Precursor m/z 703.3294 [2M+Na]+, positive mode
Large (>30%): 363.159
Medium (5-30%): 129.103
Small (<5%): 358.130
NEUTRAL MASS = 340.1699
FORMULA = C19H21FN4O
FRAGMENTS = 363.159 C19H21FN4NaO+
SMILES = C(=O)(Cc1c[nH]c2cc(F)ccc12)N1CCCC1Cn1cc(C)cn1
INSTRUMENT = Bruker timsTOF Pro 2
COLLISION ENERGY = 40 eV
CCS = 252.3
